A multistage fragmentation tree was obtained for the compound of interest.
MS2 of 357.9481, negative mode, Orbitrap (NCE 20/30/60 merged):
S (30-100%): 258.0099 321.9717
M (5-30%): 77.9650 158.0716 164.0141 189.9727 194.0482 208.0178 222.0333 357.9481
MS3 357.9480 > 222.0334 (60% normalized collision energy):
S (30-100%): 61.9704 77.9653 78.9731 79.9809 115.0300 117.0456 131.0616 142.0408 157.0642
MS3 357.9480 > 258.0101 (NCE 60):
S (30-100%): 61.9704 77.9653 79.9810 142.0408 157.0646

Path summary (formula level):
C9H10Cl2N3O4S2- -(Cl2H2O2S)-> C9H8N3O2S-
C9H10Cl2N3O4S2- -(ClHO2S)-> C9H9ClN3O2S-
1. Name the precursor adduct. [M-H]-
2. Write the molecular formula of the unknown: C9H11Cl2N3O4S2
3. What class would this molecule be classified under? Organoheterocyclic compounds > Thiadiazines > Benzothiadiazines
4. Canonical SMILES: CN1C(CCl)Nc2cc(Cl)c(S(N)(=O)=O)cc2S1(=O)=O
5. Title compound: methyclothiazide
